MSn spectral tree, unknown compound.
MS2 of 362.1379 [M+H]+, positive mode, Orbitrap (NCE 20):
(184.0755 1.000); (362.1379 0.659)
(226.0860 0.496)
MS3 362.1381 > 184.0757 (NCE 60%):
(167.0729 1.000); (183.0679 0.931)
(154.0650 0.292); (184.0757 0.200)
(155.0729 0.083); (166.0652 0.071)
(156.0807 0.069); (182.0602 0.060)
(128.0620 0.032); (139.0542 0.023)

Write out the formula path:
C22H20NO4+ -(C10H10O3)-> C12H10NO+
Give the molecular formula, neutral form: C22H19NO4. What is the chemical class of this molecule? Diphenylmethanes. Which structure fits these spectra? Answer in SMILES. CC(=O)Oc1ccc(C(c2ccc(OC(C)=O)cc2)c2ccccn2)cc1. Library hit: bisacodyl.
